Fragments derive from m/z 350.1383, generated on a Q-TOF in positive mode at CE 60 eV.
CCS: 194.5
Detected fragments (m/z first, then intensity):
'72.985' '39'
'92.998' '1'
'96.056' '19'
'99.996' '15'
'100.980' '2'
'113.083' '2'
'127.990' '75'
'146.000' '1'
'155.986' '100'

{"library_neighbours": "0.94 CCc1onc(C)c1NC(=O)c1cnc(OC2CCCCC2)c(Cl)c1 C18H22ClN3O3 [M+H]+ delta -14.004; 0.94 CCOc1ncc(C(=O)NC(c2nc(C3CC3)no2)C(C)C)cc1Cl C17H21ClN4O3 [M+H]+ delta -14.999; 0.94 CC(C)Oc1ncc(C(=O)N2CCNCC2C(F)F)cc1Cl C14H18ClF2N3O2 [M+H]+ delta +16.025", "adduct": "[M+H]+", "formula": "C16H20ClN5O2", "fragments": "155.986 C6H3ClNO2+, 127.990 C5H3ClNO+, 99.996 C4H3ClN+, 96.056 C4H6N3+", "smiles": "Cn1cnc(CNC(=O)c2cnc(OC3CCCCC3)c(Cl)c2)n1"}
